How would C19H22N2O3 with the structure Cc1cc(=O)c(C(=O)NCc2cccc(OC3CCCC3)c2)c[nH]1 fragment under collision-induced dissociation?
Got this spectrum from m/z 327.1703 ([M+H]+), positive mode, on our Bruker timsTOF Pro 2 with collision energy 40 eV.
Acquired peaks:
strong (>30%): 107.0495 [C7H7O+]
medium (5-30%): 77.0385 [C6H5+] 136.0399 [C7H6NO2+] 175.1124 [C12H15O+]
weak (<5%): 79.0544 [C6H7+]
Collision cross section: 192.5
